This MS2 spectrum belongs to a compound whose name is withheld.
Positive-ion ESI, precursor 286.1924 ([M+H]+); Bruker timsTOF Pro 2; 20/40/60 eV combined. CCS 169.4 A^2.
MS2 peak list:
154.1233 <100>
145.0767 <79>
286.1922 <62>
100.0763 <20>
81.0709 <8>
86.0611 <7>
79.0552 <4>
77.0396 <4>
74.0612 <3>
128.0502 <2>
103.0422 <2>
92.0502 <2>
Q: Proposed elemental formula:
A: C17H23N3O
Q: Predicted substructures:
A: tertiary amine, benzene ring, morpholine, imidazole
Q: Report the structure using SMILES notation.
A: Cn1c(CN2CCOCC2C2CCC2)nc2ccccc21
